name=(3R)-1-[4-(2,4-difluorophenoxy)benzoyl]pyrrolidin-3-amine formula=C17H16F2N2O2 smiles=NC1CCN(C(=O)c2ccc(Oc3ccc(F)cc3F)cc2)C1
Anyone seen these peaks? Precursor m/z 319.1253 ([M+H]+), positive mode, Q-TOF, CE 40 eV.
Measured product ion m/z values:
{"m_z": [151.036,177.052,205.047,233.042], "h": [6,44,4,100]}
